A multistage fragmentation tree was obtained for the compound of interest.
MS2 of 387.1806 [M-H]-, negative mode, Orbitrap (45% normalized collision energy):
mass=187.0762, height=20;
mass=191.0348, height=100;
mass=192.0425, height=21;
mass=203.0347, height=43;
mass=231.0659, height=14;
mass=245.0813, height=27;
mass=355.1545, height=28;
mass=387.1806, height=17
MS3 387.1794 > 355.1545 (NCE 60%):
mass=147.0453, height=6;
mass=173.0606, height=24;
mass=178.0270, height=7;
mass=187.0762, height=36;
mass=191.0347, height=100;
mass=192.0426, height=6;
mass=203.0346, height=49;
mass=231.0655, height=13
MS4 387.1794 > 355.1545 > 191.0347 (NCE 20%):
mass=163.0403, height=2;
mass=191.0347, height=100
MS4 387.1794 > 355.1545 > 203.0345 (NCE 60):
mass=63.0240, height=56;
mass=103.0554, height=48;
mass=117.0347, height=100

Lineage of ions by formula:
C22H27O6- -(CH4O)-> C21H23O5- -(C11H16O)-> C10H7O4-
Q: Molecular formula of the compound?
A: C22H28O6
Q: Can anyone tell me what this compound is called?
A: Mycophenolic acid IV
Q: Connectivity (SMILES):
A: c12c(C)c(OC)c(CC=C(C)CCC=C(C)CCC(=O)O)c(O)c1C(=O)OC2
